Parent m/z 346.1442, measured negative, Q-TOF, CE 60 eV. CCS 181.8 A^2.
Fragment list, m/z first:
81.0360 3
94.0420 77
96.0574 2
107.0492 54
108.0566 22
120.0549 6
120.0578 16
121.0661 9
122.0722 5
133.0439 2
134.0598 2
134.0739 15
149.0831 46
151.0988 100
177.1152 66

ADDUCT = [M-H]-
FORMULA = C17H22ClN5O
SMILES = CC(C(=O)NCc1ccccc1Cl)N1CCC(c2nnc[nH]2)CC1
NAME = N-[(2-chlorophenyl)methyl]-2-[4-(4H-1,2,4-triazol-3-yl)piperidin-1-yl]propanamide
